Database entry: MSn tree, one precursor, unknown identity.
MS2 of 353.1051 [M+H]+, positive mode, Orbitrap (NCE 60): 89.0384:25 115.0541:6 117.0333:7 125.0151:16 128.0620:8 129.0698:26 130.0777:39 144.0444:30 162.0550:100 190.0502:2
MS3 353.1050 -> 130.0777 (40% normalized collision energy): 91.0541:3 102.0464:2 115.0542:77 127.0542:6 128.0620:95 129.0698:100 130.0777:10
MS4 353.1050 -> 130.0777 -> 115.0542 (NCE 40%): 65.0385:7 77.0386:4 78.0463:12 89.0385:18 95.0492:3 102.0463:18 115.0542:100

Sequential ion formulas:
C20H18ClN2O2+ -(C10H8ClN2O2)-> C10H10+ -(CH3)-> C9H7+
1. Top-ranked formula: C20H17ClN2O2
2. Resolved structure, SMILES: O=C(NC1CC(c2cccc(Cl)c2)C1)c1cc2ccccc2c(=O)[nH]1
